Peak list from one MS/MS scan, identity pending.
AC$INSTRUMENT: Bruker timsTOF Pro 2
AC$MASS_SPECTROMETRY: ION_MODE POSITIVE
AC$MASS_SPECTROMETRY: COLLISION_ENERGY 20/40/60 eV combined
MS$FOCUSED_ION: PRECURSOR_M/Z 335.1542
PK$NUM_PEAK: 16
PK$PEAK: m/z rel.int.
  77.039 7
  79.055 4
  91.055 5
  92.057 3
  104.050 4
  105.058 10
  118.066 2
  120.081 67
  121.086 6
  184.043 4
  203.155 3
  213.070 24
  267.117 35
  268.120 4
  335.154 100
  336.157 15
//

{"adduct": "[M+H]+", "formula": "C16H22N4O2S", "groups": "aniline nitrogen; sulfonamide; benzene ring; piperidine; imidazole", "smiles": "CN(C)c1cccc(S(=O)(=O)N2CCC(n3ccnc3)CC2)c1"}
